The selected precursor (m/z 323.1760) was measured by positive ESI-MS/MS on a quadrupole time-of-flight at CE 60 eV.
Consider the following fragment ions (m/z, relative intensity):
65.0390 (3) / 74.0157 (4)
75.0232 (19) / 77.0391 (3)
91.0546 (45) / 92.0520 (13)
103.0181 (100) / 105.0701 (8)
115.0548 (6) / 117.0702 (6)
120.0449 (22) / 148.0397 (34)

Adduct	[M+H]+
Precursor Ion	C20H23N2O2+
Diagnostic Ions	77.0391 = phenyl
Formula	C20H22N2O2
Rdbe	11
Smiles	CC1(c2ccccc2)CCCN(C(=O)c2ccc(C(N)=O)cc2)C1
